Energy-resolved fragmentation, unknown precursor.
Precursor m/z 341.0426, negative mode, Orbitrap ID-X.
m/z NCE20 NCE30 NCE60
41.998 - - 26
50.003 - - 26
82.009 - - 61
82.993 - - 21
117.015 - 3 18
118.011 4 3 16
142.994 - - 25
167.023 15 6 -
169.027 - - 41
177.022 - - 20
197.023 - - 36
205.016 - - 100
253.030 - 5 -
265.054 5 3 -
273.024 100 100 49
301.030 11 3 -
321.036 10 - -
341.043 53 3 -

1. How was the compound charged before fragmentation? [M-H]-
2. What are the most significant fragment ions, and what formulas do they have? 321.036 C11H9ClF3N4O2-; 301.030 C11H8ClF2N4O2-; 167.023 C5H3F4N2-; 118.011 C4H2F2NO-; 50.003 C3N-; 41.998 CNO-
3. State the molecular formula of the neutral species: C11H11ClF4N4O2
4. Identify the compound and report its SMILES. Cc1c(Cl)c(C(=O)N2N=C(C(F)F)CC2(O)C(F)F)nn1C
